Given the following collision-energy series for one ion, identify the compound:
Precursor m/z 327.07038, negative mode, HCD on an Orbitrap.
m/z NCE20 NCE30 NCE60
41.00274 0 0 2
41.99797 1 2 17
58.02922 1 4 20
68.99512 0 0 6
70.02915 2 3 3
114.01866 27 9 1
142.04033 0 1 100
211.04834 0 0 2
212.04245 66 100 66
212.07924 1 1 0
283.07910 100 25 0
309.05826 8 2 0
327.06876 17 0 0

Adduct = [M-H]-
Fragments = 283.07910 C12H10F3N4O-; 114.01866 C4H4NO3-; 58.02922 C2H4NO-; 41.99797 CNO-
Formula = C13H11F3N4O3
Name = 3-carbamoyl-2-{[2-(trifluoromethyl)quinazolin-4-yl]amino}propanoic acid
Smiles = NC(=O)CC(Nc1nc(C(F)(F)F)nc2ccccc12)C(=O)O
